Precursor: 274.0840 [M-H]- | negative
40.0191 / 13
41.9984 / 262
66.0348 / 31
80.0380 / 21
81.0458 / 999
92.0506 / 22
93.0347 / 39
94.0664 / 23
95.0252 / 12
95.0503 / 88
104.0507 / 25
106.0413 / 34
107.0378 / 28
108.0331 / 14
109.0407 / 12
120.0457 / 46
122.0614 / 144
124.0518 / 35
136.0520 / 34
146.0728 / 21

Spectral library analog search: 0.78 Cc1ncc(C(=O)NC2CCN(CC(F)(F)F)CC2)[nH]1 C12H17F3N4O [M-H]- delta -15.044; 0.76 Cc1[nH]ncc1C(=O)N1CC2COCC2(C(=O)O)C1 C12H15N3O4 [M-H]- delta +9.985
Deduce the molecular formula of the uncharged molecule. C13H13N3O4
Looking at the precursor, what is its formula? C13H12N3O4-
Structural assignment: Cc1ncc(C(=O)N2CCc3occc3C2C(=O)O)[nH]1
Compound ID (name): 5-(2-methyl-1H-imidazole-4-carbonyl)-4H,5H,6H,7H-furo[3,2-c]pyridine-4-carboxylic acid
Instrument: Orbitrap ID-X
Energy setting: NCE 60%
